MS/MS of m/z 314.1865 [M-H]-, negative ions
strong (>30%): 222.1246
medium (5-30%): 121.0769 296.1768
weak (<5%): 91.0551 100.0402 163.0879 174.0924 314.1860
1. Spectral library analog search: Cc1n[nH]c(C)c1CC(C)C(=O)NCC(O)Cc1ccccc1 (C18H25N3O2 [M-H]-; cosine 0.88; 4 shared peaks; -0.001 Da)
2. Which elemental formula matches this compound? C18H25N3O2
3. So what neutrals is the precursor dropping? H2O (water) to 296.1768; C7H8 (toluene) to 222.1246
4. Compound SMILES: Cc1n[nH]c(C)c1C(C)CC(=O)NCC(O)Cc1ccccc1
5. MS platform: Bruker timsTOF Pro 2
6. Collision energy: 20 eV
7. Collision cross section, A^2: 175.3
